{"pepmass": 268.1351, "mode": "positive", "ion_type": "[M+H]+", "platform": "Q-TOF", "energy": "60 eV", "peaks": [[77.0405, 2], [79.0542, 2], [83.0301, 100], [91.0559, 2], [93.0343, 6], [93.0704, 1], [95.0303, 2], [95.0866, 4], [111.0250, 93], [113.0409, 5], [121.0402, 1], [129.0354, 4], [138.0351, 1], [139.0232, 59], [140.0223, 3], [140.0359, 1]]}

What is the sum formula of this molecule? C14H18FNO3
Compound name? 4-fluoro-3-hydroxy-N-[2-(hydroxymethyl)cyclohexyl]benzamide
Candidate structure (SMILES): O=C(NC1CCCCC1CO)c1ccc(F)c(O)c1
